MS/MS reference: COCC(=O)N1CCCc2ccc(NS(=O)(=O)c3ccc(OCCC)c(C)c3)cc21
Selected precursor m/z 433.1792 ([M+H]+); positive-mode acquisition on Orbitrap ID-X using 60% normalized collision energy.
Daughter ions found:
MZ: [132.081,159.091,160.099,161.107,177.102,187.086,192.125,267.149]
RelativeIntensity: [39,47,100,86,38,83,34,37]
assignment: ["C9H10N+","C10H11N2+","C10H12N2+","C10H13N2+","C10H13N2O+","C11H11N2O+","C11H16N2O+",null]
